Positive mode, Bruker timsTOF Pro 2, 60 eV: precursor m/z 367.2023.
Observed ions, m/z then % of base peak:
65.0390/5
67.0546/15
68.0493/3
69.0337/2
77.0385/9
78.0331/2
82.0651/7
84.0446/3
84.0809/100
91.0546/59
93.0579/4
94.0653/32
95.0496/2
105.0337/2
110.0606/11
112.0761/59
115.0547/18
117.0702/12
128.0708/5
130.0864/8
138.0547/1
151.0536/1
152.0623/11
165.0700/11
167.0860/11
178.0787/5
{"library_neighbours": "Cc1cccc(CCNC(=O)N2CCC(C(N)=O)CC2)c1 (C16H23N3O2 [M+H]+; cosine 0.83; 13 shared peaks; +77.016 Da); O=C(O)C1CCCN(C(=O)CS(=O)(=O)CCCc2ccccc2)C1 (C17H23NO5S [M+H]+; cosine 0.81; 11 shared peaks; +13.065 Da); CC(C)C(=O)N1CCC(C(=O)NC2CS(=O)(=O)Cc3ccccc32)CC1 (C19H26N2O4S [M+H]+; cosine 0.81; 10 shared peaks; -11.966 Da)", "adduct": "[M+H]+", "neutral_mass": "366.1943", "candidate_formulas": "C22H26N2O3 (+1.9 ppm), C16H27N6O2P (+4.7 ppm), C20H23FN6 (-4.9 ppm), C22H26F4 (-5.6 ppm); 52 CHNOPSFCl formulas within 10 ppm", "formula": "C22H26N2O3", "fragments": "115.0547 C9H7+; 112.0761 C6H10NO+; 94.0653 C6H8N+; 91.0546 C7H7+; 84.0809 C5H10N+", "groups": "carboxylic acid; urea; benzene ring; piperidine", "smiles": "O=C(O)C1CCN(C(=O)NCCC(c2ccccc2)c2ccccc2)CC1", "name": "1-[(3,3-diphenylpropyl)carbamoyl]piperidine-4-carboxylic acid"}
